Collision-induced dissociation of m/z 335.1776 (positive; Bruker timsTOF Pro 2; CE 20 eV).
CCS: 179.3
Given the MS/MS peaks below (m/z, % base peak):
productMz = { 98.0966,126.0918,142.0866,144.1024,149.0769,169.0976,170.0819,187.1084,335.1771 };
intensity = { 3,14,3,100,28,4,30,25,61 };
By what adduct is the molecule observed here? [M+H]+. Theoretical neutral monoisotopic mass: 334.1693. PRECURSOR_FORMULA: C18H24FN2O3+. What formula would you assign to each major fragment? 187.1084 C8H15N2O3+, 170.0819 C8H12NO3+, 149.0769 C10H10F+, 144.1024 C7H14NO2+, 126.0918 C7H12NO+. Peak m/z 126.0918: C7H12NO+. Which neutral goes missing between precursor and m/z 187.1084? C10H9F. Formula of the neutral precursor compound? C18H23FN2O3. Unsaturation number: 8. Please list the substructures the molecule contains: carboxylic acid, urea, benzene ring, piperidine, aryl fluoride. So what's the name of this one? 1-[(5-fluoro-1,2,3,4-tetrahydronaphthalen-1-yl)carbamoyl]-3-methylpiperidine-4-carboxylic acid. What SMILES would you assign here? c1ccc2c(c1F)CCCC2NC(=O)N1CCC(C(=O)O)C(C)C1.
